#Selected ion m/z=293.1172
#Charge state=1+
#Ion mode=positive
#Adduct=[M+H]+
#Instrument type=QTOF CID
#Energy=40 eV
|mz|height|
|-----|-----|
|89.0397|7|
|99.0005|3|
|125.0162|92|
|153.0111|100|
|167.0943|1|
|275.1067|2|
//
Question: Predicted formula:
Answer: C14H17ClN4O
Question: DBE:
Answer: 8
Question: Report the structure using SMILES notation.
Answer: Cc1c(Cl)cccc1C(=O)Nc1nc(C(C)C)nn1C
